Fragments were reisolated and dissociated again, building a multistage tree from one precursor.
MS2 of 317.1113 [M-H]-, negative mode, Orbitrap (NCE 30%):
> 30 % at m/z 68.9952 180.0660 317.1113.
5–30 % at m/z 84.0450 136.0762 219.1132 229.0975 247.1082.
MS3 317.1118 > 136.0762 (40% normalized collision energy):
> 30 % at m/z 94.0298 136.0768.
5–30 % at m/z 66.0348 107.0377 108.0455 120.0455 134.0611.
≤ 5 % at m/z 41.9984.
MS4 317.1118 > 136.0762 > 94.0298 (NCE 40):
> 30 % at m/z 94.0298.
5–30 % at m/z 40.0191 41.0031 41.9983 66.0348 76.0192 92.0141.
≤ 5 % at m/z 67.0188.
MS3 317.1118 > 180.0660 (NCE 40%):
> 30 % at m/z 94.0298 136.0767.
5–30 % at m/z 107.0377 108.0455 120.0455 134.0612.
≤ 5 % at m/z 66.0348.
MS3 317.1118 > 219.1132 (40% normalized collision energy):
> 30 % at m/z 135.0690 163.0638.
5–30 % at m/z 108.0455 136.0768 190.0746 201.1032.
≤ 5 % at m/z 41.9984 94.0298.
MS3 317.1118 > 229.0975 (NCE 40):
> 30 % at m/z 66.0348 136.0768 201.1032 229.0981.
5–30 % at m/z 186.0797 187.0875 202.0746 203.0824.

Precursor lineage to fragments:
C14H16F3N2O3- -(C6H6F3NO2)-> C8H10NO- -(C3H6)-> C5H4NO-
C14H16F3N2O3- -(C2HF3O)-> C12H15N2O2-
C14H16F3N2O3- -(CH3F3O)-> C13H13N2O2-
What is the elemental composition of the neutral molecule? C14H17F3N2O3. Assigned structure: CC(C)c1ccc(C(=O)N2CCOC(C(F)(F)F)C2)c(=O)[nH]1.
